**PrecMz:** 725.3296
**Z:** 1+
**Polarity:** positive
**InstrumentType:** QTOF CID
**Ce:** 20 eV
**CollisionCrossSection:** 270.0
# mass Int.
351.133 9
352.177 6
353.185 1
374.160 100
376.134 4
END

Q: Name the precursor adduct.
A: [2M+Na]+
Q: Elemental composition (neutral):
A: C19H21N5O2
Q: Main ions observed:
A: 374.160 C19H21N5NaO2+
